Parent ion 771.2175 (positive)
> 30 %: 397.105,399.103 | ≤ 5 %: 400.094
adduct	[2M+Na]+
neutral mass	374.1146
formula	C18H19ClN4O3
rdbe	11
instrument	Bruker timsTOF Pro 2
collision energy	40 eV
ccs	255.6
